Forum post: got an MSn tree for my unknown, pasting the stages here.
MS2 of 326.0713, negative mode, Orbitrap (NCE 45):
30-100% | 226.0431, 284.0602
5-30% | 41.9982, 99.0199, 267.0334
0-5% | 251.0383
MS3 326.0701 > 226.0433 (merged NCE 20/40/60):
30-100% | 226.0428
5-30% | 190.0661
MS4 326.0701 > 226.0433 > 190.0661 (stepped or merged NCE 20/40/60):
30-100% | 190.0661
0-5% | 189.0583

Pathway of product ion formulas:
C17H13ClN3O2- -(C3H4N2O2)-> C14H9ClN- -(ClH)-> C14H8N-
Q: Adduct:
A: [M-H]-
Q: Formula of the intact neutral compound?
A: C17H14ClN3O2
Q: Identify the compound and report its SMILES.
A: CC(=O)NNC(=O)c1[nH]c2ccc(Cl)cc2c1-c1ccccc1
